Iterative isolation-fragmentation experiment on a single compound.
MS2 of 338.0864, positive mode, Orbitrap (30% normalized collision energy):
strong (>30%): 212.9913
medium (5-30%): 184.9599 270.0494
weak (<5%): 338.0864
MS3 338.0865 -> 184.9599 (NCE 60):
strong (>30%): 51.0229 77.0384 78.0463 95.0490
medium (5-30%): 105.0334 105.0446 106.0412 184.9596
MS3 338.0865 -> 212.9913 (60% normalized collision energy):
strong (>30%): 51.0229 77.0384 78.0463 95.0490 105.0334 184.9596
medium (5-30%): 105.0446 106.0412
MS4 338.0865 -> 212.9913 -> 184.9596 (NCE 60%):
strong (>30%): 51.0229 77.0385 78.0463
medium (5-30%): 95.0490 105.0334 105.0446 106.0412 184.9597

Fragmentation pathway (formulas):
C15H21BrN3O+ -(C8H15N3)-> C7H6BrO+
C15H21BrN3O+ -(C6H11N3)-> C9H10BrO+ -(C2H4)-> C7H6BrO+
Precursor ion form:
[M+H]+
Formula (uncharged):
C15H20BrN3O
Chemical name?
N-(3-bromo-4-ethoxybenzyl)-3-(1H-imidazol-1-yl)propan-1-amine
Inferred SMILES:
CCOc1ccc(CNCCCn2ccnc2)cc1Br
